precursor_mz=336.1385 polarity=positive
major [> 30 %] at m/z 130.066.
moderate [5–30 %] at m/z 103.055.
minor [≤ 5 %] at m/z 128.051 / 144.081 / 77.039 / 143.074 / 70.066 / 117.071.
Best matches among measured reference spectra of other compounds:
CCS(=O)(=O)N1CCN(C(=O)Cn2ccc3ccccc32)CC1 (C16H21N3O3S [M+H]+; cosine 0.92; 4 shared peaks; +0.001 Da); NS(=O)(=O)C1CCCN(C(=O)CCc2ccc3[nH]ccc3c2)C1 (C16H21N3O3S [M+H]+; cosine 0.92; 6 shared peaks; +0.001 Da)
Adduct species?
[M+H]+
Formulas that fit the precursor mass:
C16H21N3O3S (+2.6 ppm), C21H18FNO2 (-2.8 ppm), C13H17N7O4 (-8.9 ppm); 59 CHNOPSFCl formulas within 10 ppm
What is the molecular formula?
C16H21N3O3S
Double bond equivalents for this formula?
8
Translate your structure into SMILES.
CNS(=O)(=O)C1CCN(C(=O)CCc2ccc3[nH]ccc3c2)C1
Compound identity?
1-[3-(1H-indol-5-yl)propanoyl]-N-methylpyrrolidine-3-sulfonamide
Instrument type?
Bruker timsTOF Pro 2
Which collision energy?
60 eV
Collision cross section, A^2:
178.0
